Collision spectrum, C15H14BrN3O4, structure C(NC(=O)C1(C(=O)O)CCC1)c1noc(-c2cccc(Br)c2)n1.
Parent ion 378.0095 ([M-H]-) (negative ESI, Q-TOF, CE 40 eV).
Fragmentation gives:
78.918:11 123.043:5 125.035:7 125.038:9 135.063:9 143.025:9 150.030:6 222.950:100 222.961:14 237.948:5 237.953:7 264.958:7
